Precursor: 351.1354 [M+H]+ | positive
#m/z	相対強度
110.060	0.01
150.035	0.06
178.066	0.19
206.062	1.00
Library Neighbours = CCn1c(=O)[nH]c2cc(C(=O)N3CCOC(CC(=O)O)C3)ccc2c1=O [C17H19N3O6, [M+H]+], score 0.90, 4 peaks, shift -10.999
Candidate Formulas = C17H19FN2O5 (+0.9 ppm), C18H23FN2S2 (-1.6 ppm), C12H19F5N2O4 (+4.6 ppm), C16H20FN4O2P (-7.6 ppm), C10H19F5N6S (-8.8 ppm); 85 CHNOPSFCl formulas within 10 ppm
Formula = C17H19FN2O5
Fragments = 206.062 C11H9FNO2+, 178.066 C10H9FNO+, 150.035 C8H5FNO+
Smiles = O=C(O)CC1CN(C(=O)c2cc(N3CCCC3=O)ccc2F)CCO1
Instrument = Bruker timsTOF Pro 2
Collision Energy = 40 eV
Ccs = 175.9
